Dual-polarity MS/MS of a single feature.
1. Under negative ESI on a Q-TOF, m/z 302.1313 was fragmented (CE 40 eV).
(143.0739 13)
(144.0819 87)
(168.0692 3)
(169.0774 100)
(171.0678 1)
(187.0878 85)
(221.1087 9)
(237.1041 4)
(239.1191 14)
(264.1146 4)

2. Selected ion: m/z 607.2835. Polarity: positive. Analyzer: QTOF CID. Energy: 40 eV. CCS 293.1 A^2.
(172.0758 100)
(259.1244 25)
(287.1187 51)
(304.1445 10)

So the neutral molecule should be 303.1386 from 302.1313 as [M-H]-, 303.1381 from 607.2835 as [2M+H]+.
formula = C16H18FN3O2
fragments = from the [M-H]- precursor, 239.1191 C15H15N2O-; 187.0878 C11H11N2O-; 169.0774 C11H9N2-; 144.0819 C10H10N-; 143.0739 C10H9N-
smiles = Cc1cc(C)c2cc(C(=O)N3CC(F)CC3C(N)=O)[nH]c2c1
